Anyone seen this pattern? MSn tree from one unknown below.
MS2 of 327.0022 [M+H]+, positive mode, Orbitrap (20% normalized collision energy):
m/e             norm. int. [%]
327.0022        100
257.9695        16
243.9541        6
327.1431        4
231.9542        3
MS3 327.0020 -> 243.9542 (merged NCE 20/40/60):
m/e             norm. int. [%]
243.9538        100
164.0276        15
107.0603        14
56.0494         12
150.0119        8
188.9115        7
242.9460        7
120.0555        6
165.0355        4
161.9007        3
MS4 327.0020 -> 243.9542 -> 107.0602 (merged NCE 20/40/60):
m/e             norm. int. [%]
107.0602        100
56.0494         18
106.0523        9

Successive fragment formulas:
C10H12BrN6S+ -(C3H5N3)-> C7H7BrN3S+
{"formula": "C10H11BrN6S", "smiles": "CSc1ncc(Br)c(N2CC(n3nccn3)C2)n1"}
